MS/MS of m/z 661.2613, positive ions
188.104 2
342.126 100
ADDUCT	[2M+Na]+
NEUTRAL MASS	319.1354
FORMULA	C16H21N3O2S
SMILES	Cc1cccc(OCC(C)NC(=O)NC(C)c2nccs2)c1
NAME	1-[1-(3-methylphenoxy)propan-2-yl]-3-[1-(1,3-thiazol-2-yl)ethyl]urea
INSTRUMENT	Bruker timsTOF Pro 2
COLLISION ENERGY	40 eV
CCS	251.6
